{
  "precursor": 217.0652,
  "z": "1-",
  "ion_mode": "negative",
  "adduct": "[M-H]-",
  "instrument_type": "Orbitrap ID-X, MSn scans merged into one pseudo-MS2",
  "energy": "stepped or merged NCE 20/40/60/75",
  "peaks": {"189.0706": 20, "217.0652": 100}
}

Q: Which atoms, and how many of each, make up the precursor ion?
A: C16H9O-
Q: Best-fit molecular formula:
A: C16H10O
Q: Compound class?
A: Benzenoids / Pyrenes
Q: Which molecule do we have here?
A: 1-HYDROXYPYRENE
Q: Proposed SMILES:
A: Oc1ccc2ccc3cccc4ccc1c2c34
